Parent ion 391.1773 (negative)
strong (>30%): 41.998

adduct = [M-H]-
candidate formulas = C22H24N4O3 (-0.7 ppm), C15H29F4N2O3P (-1.6 ppm), C11H27ClF2N8O3 (-4.3 ppm); 46 CHNOPSFCl formulas within 5 ppm
formula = C22H24N4O3
diagnostic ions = 41.998 = cyanate
smiles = CN(Cc1ccc(C(=O)NC2CC2)cc1)C(=O)c1cccc(N2CCNC2=O)c1
instrument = Orbitrap ID-X
collision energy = NCE 60
